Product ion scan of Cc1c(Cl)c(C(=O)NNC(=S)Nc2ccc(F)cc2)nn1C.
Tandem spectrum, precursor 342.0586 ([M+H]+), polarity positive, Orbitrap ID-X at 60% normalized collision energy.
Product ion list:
Peak m/z	56.049	87.995	96.037	154.012	157.016	175.027
INTENSITY	43	21	36	92	699	1000
annotation	-	-	C6H5F+	C7H5FNS+	C6H6ClN2O+	-
